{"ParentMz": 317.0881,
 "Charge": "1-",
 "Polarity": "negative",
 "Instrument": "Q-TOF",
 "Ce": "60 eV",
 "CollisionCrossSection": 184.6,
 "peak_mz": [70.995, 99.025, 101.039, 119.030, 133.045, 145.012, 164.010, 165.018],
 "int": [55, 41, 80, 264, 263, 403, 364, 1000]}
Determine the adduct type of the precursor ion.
[M-H]-
What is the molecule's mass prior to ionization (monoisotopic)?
318.0951
What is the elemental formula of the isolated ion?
C15H14FN4OS-
Exercise: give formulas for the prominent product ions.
165.018 C9H6FS-, 164.010 C9H5FS-, 145.012 C9H5S-
Note: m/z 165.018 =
C9H6FS-
Anyone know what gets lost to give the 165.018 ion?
C6H8N4O
Elemental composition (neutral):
C15H15FN4OS
Number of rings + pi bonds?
10
Identify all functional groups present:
amide; benzene ring; thiophene; aryl fluoride
Identify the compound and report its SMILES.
Cc1c(C(=O)NCCCn2ccnn2)sc2cccc(F)c12
Common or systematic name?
4-fluoro-3-methyl-N-[3-(1H-1,2,3-triazol-1-yl)propyl]-1-benzothiophene-2-carboxamide
